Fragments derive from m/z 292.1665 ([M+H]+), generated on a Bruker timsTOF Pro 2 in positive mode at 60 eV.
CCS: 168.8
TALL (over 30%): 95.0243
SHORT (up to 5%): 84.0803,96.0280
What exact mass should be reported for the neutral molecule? 291.1583
Precursor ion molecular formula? C15H22N3O3+
What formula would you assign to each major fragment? 95.0243 C4H3N2O+
m/z 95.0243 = C4H3N2O+
Which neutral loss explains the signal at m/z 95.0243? C11H19NO2
Any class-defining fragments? 84.0803 = tetrahydropyridinium (piperidine type)
Elemental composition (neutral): C15H21N3O3
What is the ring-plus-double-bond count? 7
Detected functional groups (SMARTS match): carboxylic acid; amide; piperidine; pyrazole
Structure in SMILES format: O=C(O)C1CCCN(C(=O)c2ccn(C3CCCC3)n2)C1
